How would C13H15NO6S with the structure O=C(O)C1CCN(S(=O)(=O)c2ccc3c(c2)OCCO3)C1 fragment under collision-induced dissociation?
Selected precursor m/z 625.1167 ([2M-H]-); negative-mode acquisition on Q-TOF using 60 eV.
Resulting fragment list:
- over 30%: 268.0643
- 5 to 30%: 199.0073, 214.0176, 312.0552
CCS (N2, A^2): 221.4
